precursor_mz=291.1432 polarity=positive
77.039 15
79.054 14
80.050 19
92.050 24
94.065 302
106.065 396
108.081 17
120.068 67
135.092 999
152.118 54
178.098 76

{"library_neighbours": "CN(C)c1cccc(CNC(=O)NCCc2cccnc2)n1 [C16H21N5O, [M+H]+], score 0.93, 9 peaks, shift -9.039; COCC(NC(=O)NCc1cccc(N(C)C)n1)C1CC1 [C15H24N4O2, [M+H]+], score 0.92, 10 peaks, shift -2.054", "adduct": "[M+H]+", "formula": "C12H17F3N4O", "precursor_ion": "C12H18F3N4O+", "fragments": "135.092 C8H11N2+; 106.065 C7H8N+; 94.065 C6H8N+", "groups": "urea, pyridine, trifluoromethyl", "name": "1-{[6-(dimethylamino)pyridin-2-yl]methyl}-3-(3,3,3-trifluoropropyl)urea", "smiles": "CN(C)c1cccc(CNC(=O)NCCC(F)(F)F)n1", "instrument": "Bruker timsTOF Pro 2", "collision_energy": "40 eV", "ccs": "159.4"}
